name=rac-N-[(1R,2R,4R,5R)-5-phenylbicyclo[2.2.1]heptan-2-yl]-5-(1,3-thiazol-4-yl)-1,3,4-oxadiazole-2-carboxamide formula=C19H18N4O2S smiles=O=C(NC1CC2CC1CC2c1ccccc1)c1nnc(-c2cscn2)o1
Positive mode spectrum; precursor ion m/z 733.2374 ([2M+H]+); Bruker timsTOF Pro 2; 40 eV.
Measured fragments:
367.123 100 C19H19N4O2S+
154.008 49 C5H4N3OS+
171.118 7 C13H15+
197.013 2 C6H5N4O2S+
